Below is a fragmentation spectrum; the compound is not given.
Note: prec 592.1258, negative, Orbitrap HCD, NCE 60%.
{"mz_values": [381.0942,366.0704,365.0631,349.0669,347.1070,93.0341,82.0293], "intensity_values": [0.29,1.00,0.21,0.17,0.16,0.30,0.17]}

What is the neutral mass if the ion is [M-H]-? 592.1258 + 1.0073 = 593.1331 Da.
Searched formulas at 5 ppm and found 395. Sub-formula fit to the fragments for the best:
C34H27NO5S2 0.0 ppm, 100%
C23H32NO13PS -0.2 ppm, 100%
C20H22F3N7O11 +0.2 ppm, 100%
C26H23N7O8S +0.3 ppm, 100%
C30H24FNO11 -0.4 ppm, 100%
Peak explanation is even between C34H27NO5S2 and C20H22F3N7O11. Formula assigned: C34H27NO5S2 (0.0 ppm, RDBE 22).
Main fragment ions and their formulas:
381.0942 C25H17O2S-, loss of C9H9NO3S
366.0704 C24H14O2S-, loss of C10H12NO3S
365.0631 C24H13O2S-, loss of C10H13NO3S
93.0341 C6H5O-, loss of C28H21NO4S2
Rough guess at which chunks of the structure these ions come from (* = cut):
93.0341 *Oc1ccc(*)cc1
The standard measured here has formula C34H27NO5S2 and structure COc1ccc(C(=O)c2ccccc2-c2ccc3c(c2)S(=O)(=O)Cc2cc(C(=O)NCc4ccc(C)cc4)sc2-3)cc1.
